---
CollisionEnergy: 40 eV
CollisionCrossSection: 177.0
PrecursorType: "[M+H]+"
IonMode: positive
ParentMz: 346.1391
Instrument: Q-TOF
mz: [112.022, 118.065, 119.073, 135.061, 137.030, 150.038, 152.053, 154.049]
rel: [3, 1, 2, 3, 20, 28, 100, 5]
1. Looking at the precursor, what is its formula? C18H21FN3OS+
2. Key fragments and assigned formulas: 137.030 C7H7NS+; 112.022 C5H6NS+
3. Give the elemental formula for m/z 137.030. C7H7NS+
4. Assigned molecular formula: C18H20FN3OS
5. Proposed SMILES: C(NC(=O)NC1(c2ccccc2F)CC1)(c1nc(C)cs1)C1CC1
6. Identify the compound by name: 1-[cyclopropyl(4-methyl-1,3-thiazol-2-yl)methyl]-3-[1-(2-fluorophenyl)cyclopropyl]urea
